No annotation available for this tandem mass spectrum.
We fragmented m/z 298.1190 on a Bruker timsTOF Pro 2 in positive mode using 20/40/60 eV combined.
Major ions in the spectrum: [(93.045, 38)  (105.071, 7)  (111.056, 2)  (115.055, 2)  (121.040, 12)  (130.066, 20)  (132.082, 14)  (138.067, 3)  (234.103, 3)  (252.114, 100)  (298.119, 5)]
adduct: [M+H]+
formula: C16H15N3O3
smiles: Cc1cnc(C(=O)N2Cc3ccccc3CC2C(=O)O)cn1
